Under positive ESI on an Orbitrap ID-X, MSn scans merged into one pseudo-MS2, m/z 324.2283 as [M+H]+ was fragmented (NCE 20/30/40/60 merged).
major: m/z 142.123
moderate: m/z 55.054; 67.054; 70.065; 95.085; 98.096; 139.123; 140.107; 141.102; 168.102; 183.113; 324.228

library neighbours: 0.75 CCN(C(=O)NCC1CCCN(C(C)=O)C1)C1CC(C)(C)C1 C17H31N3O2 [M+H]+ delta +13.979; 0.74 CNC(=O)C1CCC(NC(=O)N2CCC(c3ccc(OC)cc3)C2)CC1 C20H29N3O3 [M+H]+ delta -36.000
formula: C17H29N3O3
fragments: 183.113 C9H15N2O2+, 168.102 C9H14NO2+, 142.123 C8H16NO+, 141.102 C7H13N2O+, 140.107 C8H14NO+, 139.123 C8H15N2+, 98.096 C6H12N+, 67.054 C5H7+
rdbe: 5
smiles: C1CC(NC(=O)N2CCC(C3CCOC3)C2)C(C)CN1C(C)=O
